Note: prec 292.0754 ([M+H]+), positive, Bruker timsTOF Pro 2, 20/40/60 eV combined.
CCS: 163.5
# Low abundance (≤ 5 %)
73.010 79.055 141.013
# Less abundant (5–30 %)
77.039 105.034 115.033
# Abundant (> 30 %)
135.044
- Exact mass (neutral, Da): 291.0678
- Parent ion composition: C13H14N3O3S+
- Interpreted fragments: 135.044 C8H7O2+; 115.033 C4H7N2S+; 77.039 C6H5+
- Calculated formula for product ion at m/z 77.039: C6H5+
- Single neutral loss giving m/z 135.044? C5H7N3OS
- Any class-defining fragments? 135.044 = methylenedioxybenzyl or methoxybenzoyl, 77.039 = phenyl
- Which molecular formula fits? C13H13N3O3S
- What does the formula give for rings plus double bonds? 9
- Functional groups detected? urea, benzene ring, thiazole
- 2D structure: Cc1cnc(NC(=O)NCc2ccc3c(c2)OCO3)s1
